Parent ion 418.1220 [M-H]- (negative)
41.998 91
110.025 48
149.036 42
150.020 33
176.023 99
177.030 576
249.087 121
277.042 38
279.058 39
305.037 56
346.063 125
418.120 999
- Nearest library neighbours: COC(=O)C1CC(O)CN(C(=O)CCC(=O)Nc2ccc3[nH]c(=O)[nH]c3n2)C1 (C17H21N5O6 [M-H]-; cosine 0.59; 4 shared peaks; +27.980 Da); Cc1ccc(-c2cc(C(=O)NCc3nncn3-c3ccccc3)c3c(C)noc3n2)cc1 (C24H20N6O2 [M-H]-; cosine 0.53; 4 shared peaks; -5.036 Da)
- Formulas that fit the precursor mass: C20H19F2N3O5 (0.0 ppm), C9H23F5N7O2PS (+0.2 ppm), C19H25F3NO2PS (-0.7 ppm), C15H31ClNO6PS (-1.3 ppm); 98 CHNOPSFCl formulas within 5 ppm
- What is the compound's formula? C20H19F2N3O5
- Marker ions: 41.998 = cyanate
- Structural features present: amide; lactam; benzene ring; pyridine; aryl fluoride
- Translate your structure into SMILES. CC1CCOC2Cn3cc(C(=O)NCc4ccc(F)cc4F)c(=O)c(O)c3C(=O)N12
- Name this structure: Dolutegravir
- Which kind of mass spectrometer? Orbitrap ID-X, MSn scans merged into one pseudo-MS2
- Energy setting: NCE 20/40/45/60 merged
